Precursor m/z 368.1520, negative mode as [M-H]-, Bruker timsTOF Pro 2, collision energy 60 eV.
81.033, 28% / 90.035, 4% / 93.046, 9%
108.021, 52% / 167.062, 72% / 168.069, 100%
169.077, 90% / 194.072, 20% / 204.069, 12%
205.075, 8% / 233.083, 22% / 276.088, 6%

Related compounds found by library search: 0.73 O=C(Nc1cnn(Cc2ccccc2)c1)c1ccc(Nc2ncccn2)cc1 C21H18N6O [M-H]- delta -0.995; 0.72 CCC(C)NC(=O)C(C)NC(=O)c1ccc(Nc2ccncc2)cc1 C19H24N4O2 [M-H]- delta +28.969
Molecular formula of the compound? C22H19N5O
Q: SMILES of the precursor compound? O=C(Nc1ccn(Cc2ccccc2)n1)c1ccc(Nc2ccncc2)cc1
